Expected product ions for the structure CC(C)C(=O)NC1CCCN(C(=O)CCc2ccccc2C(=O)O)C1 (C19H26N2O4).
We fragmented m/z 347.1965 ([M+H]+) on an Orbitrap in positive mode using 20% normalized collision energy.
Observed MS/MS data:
84.0808 98 C5H10N+
154.1227 999 C9H16NO+
171.1495 310 C9H19N2O+
177.0549 24 C10H9O3+
259.1444 48 C15H19N2O2+
260.1287 51 C15H18NO3+
329.1864 625 C19H25N2O3+
347.1967 48 C19H27N2O4+
